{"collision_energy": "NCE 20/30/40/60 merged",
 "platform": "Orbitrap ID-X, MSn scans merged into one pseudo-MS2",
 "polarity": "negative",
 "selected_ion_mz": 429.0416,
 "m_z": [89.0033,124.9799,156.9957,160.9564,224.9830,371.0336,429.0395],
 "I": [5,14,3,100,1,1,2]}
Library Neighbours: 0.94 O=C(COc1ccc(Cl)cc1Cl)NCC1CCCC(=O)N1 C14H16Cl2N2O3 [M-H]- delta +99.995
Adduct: [M-H]-
Candidate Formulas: C21H16Cl2N2O4 (+0.4 ppm), C11H19ClN6O6S2 (-1.7 ppm), C15H5F3N10O3 (-2.2 ppm), C25H12F2O3S (+3.2 ppm), C13H13F3N2O11 (+4.0 ppm); 172 CHNOPSFCl formulas within 5 ppm
Formula: C21H16Cl2N2O4
Groups: amide; benzene ring; furan; aryl chloride
Smiles: O=C(COc1ccc(Cl)cc1Cl)Nc1ccc2c(c1)N(C(=O)c1ccco1)CC2
